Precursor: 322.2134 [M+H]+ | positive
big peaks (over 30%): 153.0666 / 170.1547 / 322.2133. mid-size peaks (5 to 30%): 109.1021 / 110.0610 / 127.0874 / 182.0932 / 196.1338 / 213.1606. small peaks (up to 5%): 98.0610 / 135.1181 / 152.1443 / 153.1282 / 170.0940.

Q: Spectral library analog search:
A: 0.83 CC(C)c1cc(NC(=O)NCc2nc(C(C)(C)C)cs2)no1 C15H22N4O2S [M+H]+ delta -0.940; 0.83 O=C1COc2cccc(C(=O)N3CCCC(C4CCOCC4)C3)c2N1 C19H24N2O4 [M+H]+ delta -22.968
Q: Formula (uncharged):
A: C17H27N3O3
Q: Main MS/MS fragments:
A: 196.1338 C11H18NO2+; 182.0932 C8H12N3O2+; 170.1547 C10H20NO+; 153.0666 C7H9N2O2+; 127.0874 C6H11N2O+
Q: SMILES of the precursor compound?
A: o1nc(C)cc1CCNC(=O)N1CC2(CCOCC2)C1C(C)C
Q: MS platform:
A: Bruker timsTOF Pro 2
Q: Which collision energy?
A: 20 eV
Q: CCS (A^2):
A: 176.8
